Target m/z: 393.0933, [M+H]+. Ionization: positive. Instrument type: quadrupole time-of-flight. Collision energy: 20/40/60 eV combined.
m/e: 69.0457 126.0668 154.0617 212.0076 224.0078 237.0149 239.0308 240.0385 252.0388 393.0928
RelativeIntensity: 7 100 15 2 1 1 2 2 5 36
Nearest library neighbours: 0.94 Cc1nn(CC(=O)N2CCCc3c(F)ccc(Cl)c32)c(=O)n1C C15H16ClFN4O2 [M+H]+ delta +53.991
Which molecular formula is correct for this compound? C17H21BrN4O2
Main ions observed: 252.0388 C12H15BrN+; 154.0617 C6H8N3O2+; 126.0668 C5H8N3O+
Can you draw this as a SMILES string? CCc1cc(Br)cc2c1N(C(=O)Cn1nc(C)n(C)c1=O)CCC2
